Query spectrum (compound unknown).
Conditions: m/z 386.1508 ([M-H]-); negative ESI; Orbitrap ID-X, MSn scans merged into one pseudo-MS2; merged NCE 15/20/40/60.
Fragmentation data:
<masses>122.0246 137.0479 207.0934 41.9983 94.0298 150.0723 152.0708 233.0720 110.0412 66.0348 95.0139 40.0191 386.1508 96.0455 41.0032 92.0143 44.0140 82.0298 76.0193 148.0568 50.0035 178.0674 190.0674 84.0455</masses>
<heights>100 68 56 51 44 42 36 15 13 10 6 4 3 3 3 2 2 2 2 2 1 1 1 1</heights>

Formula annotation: C20H22FN3O4. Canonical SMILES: COc1cccc(NC(=O)NCC2CC(=O)N(c3ccc(F)cc3)C2)c1OC.
